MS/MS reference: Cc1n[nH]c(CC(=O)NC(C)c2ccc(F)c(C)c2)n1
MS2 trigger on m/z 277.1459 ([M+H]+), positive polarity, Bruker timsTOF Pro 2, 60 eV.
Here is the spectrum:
115.055 : 999 | 91.055 : 706 | 117.071 : 268 | 109.045 : 268 | 96.057 : 171 | 122.053 : 148 | 137.077 : 110 | 124.050 : 86 | 135.061 : 74 | 121.045 : 61
